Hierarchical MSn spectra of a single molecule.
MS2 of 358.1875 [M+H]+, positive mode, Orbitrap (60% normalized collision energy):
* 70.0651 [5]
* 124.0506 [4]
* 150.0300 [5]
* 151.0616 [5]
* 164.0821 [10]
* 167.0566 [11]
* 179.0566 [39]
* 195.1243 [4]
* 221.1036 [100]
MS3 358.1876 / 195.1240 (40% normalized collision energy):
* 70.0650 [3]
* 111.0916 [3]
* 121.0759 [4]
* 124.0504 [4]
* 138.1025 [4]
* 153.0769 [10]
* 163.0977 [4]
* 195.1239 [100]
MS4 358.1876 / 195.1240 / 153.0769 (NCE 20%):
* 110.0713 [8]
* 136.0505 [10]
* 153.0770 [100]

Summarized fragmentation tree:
C18H24N5O3+, minus C9H9NO2 gives C9H15N4O+, minus C3H6 gives C6H9N4O+
1. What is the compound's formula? C18H23N5O3
2. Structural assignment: COc1ccc(NC(=O)Nc2cnc(OC)nc2N2CCCC2)c(C)c1
